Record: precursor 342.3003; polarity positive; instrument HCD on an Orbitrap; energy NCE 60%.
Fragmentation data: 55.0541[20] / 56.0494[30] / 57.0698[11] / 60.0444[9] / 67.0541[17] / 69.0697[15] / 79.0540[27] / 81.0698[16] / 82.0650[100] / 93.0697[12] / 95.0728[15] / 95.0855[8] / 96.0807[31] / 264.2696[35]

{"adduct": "[M+H]+", "neutral_mass": "341.2930", "fragments": "264.2696 C18H34N+; 96.0807 C6H10N+; 82.0650 C5H8N+; 79.0540 C6H7+; 56.0494 C3H6N+", "formula": "C20H39NO3", "rdbe": "2", "groups": "amide; alcohol; long alkyl chain", "smiles": "CCCCCCCCCCCCCC=CC(O)C(CO)NC(C)=O", "name": "N-acetylsphingosine"}
